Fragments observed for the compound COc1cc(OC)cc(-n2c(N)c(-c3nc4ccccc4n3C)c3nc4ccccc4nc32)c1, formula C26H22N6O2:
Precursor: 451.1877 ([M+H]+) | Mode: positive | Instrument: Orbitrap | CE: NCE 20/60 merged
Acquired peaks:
DOMINANT (30-100%): 451.188
INTERMEDIATE (5-30%): 119.060 133.076 284.093 289.072 298.109 303.088 304.095 318.111 393.146 435.157
MINOR (0-5%): 261.077 300.112 313.120 351.135 365.151 421.141 436.164
